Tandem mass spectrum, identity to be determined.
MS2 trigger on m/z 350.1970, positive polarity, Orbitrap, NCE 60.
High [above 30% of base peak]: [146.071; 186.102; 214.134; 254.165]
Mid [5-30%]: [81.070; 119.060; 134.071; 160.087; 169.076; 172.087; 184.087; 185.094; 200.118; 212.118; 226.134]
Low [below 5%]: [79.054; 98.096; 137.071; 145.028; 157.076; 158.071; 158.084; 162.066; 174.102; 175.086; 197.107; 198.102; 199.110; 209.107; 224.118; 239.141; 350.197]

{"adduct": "[M+H]+", "formula": "C20H23N5O", "smiles": "c1ccc2[nH]c(N3CCC(COc4ccc(C5CC5)nn4)CC3)nc2c1"}
